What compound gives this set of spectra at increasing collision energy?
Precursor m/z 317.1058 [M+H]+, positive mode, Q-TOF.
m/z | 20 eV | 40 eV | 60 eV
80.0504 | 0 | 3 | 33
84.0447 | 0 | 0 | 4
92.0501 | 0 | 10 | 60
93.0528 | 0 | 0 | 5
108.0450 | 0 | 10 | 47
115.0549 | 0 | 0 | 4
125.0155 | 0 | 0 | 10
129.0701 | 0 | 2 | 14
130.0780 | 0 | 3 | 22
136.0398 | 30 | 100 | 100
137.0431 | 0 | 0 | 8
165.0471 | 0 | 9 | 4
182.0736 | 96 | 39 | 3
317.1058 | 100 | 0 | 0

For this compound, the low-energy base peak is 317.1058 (C17H18ClN2O2+) and the high-energy base peak is 136.0398 (C7H6NO2+).
Peak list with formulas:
182.0736 C10H13ClN+; 136.0398 C7H6NO2+; 130.0780 C10H10+; 129.0701 C10H9+; 108.0450 C6H6NO+; 92.0501 C6H6N+; 80.0504 C5H6N+
Top-ranked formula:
C17H17ClN2O2
Compound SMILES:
Cc1cncc(C(=O)N2CCC(c3cccc(Cl)c3)C2)c1O
